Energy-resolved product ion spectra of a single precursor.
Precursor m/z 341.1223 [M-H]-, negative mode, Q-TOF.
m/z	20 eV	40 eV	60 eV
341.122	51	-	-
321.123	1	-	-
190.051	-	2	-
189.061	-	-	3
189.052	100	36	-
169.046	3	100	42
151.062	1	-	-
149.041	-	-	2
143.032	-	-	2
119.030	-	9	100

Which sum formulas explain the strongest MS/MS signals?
189.052 C12H7F2-, 169.046 C12H6F-
Give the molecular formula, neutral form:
C18H16F2N4O
Give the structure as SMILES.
Cc1nnc(CNC(=O)c2ccc(-c3ccc(F)cc3)cc2F)n1C
What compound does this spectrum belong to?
N-[(4,5-dimethyl-4H-1,2,4-triazol-3-yl)methyl]-3,4'-difluoro-[1,1'-biphenyl]-4-carboxamide
